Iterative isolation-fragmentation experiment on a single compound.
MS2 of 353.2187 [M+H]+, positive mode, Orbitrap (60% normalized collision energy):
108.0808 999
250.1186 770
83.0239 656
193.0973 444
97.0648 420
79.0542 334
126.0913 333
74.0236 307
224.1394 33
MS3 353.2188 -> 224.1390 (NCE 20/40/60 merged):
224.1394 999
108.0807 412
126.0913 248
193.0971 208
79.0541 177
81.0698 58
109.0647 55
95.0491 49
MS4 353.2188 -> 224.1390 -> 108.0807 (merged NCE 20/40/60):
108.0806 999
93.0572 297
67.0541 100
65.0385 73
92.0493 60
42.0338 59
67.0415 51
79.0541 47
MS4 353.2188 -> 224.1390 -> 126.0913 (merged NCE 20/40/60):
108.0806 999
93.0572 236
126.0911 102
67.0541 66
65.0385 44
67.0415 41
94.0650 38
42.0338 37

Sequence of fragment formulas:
C17H29N4O4+ -(C6H11NO2)-> C11H18N3O2+ -(C4H8N2O2)-> C7H10N+
C17H29N4O4+ -(C6H11NO2)-> C11H18N3O2+ -(C4H6N2O)-> C7H12NO+
1. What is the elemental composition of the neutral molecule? C17H28N4O4
2. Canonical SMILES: C(=O)(NCCCOCC)N1CC(c2nc(C)no2)C2(CCOCC2)C1
